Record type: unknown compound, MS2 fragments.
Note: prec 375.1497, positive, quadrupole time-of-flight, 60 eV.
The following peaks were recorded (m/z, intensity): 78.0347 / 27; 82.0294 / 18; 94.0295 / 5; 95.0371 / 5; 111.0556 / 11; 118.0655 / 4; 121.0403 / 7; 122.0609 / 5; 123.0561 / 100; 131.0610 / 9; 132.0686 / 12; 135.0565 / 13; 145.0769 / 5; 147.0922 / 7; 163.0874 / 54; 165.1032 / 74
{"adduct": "[M+H]+", "formula": "C18H22N4O3S", "smiles": "O=S(=O)(c1ccccn1)N1CCC(Oc2cccnc2N2CCCC2)C1"}
